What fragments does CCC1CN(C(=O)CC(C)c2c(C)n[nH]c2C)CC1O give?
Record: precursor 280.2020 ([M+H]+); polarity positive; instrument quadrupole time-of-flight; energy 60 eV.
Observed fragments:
123.0926 (100, C7H11N2+), 82.0652 (15, C5H8N+), 67.0418 (10, C4H5N+), 80.0497 (8, C5H6N+), 97.0767 (8, C5H9N2+), 108.0689 (6, C6H8N2+), 81.0575 (6, C5H7N+), 95.0608 (5, C5H7N2+)
Ion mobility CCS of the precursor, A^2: 172.6
